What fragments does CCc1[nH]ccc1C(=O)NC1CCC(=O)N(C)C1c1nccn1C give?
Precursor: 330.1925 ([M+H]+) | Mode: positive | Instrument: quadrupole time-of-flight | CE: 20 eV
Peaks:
# over 30%
122.0605, 192.1136, 209.1402, 330.1931
# 5 to 30%
178.0980, 248.1399, 312.1829
# up to 5%
83.0608, 179.0820, 299.1512
CCS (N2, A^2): 182.6
